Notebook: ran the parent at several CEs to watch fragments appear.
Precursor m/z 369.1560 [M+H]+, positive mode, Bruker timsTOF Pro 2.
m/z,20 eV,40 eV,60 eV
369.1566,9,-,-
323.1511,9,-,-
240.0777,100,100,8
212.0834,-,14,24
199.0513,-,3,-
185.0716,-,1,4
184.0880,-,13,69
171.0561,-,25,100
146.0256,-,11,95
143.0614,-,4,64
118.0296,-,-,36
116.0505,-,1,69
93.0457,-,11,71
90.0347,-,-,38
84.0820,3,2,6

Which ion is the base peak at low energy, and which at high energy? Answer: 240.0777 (C13H10N3O2+) and 171.0561 (C10H7N2O+), respectively.
Peak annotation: 240.0777 C13H10N3O2+; 212.0834 C12H10N3O+; 184.0880 C11H10N3+; 171.0561 C10H7N2O+; 146.0256 C8H4NO2+; 143.0614 C9H7N2+; 118.0296 C7H4NO+; 116.0505 C8H6N+
What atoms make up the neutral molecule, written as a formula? C19H20N4O4
SMILES: Cc1nccc(C(=O)Nc2cccc(C(=O)N3CCCCC3C(=O)O)c2)n1
Identify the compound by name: 1-[3-(2-methylpyrimidine-4-amido)benzoyl]piperidine-2-carboxylic acid
